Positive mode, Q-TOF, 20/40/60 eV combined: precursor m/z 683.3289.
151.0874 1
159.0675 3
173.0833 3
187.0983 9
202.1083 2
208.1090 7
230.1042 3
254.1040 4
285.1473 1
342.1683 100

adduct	[2M+H]+
formula	C16H19N7O2
smiles	Cn1c(N2CCC(Nc3ncnn4cccc34)C2)cc(=O)n(C)c1=O
